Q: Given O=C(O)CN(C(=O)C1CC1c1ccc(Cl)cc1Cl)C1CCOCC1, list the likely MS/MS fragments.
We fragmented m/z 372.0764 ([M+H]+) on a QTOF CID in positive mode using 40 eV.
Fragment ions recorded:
No.,mz,int,assignment
1,88.0396,39,C3H6NO2+
2,115.0550,31,C9H7+
3,149.0162,80,C9H6Cl+
4,150.0232,53,C9H7Cl+
5,160.0970,51,C7H14NO3+
6,177.0109,62,C10H6ClO+
7,178.0185,1000,
8,184.9936,24,C9H7Cl2+
9,212.9874,62,C10H7Cl2O+
CCS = 181.2
